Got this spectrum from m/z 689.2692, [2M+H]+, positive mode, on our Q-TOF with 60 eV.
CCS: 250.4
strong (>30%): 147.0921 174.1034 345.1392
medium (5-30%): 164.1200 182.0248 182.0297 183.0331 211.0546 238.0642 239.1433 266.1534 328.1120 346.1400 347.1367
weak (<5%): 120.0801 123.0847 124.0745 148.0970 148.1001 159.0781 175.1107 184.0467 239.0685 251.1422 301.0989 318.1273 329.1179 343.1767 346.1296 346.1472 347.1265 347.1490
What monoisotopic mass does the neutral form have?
344.1307
Elemental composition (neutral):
C17H20N4O2S
Parent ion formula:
C34H41N8O4S2+
Interpreted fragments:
318.1273 C16H20N3O2S+; 238.0642 C10H12N3O2S+; 174.1034 C10H12N3+; 148.1001 C9H12N2+; 147.0921 C9H11N2+
Report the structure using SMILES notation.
CS(=O)(=O)c1ccccc1-n1cc(NC2CCC(C#N)CC2)cn1
